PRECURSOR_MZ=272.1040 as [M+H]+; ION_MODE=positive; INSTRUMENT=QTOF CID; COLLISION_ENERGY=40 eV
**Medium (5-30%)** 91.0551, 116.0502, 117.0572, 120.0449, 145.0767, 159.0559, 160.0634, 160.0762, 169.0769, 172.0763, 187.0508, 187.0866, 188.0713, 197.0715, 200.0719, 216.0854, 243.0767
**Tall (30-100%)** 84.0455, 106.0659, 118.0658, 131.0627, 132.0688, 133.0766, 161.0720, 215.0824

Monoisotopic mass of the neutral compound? 271.0957. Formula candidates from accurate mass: C14H13N3O3 (+3.8 ppm), C10H17F3NO2P (+6.7 ppm), C9H19F2N3S2 (-7.8 ppm), C9H13F4N3O2 (+8.6 ppm); 25 CHNOPSFCl formulas within 10 ppm. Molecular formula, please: C14H13N3O3. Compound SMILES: O=C1CC(C(=O)Nc2ccc(-c3cnco3)cc2)CN1. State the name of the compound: N-[4-(1,3-oxazol-5-yl)phenyl]-5-oxopyrrolidine-3-carboxamide.
